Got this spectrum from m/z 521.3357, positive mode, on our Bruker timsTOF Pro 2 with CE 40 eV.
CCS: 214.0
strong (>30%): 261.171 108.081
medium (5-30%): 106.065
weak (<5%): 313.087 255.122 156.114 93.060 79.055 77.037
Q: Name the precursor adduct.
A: [2M+H]+
Q: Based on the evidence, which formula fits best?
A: C14H20N4O
Q: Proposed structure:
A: Cc1ncccc1CN1CCC2C(C1)NC(=O)N2C
